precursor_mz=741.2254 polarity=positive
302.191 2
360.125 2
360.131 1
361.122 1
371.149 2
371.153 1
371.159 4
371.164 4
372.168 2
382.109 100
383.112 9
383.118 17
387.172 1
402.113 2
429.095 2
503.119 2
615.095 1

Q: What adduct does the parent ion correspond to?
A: [2M+Na]+
Q: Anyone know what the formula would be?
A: C17H15F2N5O2
Q: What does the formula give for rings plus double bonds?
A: 12
Q: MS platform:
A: Bruker timsTOF Pro 2
Q: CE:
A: 20 eV
Q: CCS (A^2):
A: 253.0
